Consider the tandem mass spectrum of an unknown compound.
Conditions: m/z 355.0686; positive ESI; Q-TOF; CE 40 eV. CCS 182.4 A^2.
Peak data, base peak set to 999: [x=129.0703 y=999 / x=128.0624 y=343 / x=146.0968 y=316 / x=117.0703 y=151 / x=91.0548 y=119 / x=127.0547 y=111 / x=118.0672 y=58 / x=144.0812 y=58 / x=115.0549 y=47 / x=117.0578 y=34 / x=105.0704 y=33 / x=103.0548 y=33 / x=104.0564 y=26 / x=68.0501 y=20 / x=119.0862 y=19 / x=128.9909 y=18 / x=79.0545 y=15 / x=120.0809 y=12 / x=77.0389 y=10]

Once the [M+H]+ adduct is accounted for, M = 355.0686 - 1.0073 = 354.0613 Da.
With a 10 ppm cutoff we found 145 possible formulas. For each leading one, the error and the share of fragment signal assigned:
C13H11FN4O7 +0.4 ppm, 100%
C14H15N2O7P -1.0 ppm, 100%
C16H16ClFN2O2S +2.3 ppm, 100%
Peak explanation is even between C16H16ClFN2O2S and C13H11FN4O7. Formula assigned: C16H16ClFN2O2S (+2.3 ppm, RDBE 9).
Observed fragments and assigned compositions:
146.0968 C10H12N+, loss of C6H5ClFNO2S
129.0703 C10H9+, loss of C6H8ClFN2O2S
128.0624 C10H8+, loss of C6H9ClFN2O2S
127.0547 C10H7+, loss of C6H10ClFN2O2S
117.0703 C9H9+, loss of C7H8ClFN2O2S
Fragments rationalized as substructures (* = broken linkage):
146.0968 *C1CNCC1c1ccccc1
Everything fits O=S(=O)(NC1CNCC1c1ccccc1)c1cc(F)cc(Cl)c1, a C16H16ClFN2O2S molecule.
